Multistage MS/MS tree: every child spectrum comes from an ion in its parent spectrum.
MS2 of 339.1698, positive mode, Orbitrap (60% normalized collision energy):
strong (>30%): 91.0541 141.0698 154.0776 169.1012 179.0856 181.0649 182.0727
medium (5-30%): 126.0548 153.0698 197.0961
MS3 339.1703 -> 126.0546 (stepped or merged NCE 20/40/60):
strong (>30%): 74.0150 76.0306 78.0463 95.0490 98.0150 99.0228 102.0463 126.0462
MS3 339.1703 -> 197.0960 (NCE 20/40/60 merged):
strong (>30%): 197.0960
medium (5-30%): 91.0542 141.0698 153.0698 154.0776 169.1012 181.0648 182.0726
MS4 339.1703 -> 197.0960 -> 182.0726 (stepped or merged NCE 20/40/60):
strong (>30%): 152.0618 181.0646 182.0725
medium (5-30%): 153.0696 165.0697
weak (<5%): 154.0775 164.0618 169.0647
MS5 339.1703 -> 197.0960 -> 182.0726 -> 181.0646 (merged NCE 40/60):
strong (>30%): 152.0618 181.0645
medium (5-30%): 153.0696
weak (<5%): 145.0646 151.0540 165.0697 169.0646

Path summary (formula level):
C20H23N2O3+ -(C14H15NO)-> C6H8NO2+
C20H23N2O3+ -(C6H10N2O2)-> C14H13O+ -(CH3)-> C13H10O+ -(H)-> C13H9O+
Adduct: [M+H]+
Formula: C20H22N2O3
Smiles: Cc1ccc(Oc2ccccc2CNC(=O)C2CCNC(=O)C2)cc1
